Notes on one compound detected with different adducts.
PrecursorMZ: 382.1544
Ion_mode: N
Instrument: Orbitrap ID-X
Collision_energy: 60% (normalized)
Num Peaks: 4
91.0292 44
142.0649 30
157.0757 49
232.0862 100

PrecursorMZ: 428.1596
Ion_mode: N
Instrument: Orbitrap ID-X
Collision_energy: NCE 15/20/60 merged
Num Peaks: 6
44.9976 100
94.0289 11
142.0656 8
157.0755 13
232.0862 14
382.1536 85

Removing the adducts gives 383.1617 from 382.1544 as [M-H]-, 383.1614 from 428.1596 as [M+HCOO]-.
Q: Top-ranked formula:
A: C24H21N3O2
Q: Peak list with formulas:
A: from the [M-H]- precursor, 232.0862 C15H10N3-, 157.0757 C10H9N2-, 142.0649 C10H8N-, 91.0292 C5H3N2-
Q: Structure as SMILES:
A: c1(C(=O)Nc2cc(C)nc3ccccc23)cccn(Cc2ccccc2C)c1=O
